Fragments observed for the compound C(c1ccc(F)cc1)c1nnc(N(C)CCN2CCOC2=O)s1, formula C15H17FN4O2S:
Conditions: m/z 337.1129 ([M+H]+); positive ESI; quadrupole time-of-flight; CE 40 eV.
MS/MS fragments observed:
337.1138 7 C15H18FN4O2S+
252.0765 3
250.0813 44 C12H13FN3S+
224.0656 3 C10H11FN3S+
134.0406 6
116.0403 3
114.0553 100 C5H8NO2+
109.0449 10 C7H6F+
86.0060 2
70.0653 30 C4H8N+
CCS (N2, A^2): 177.9
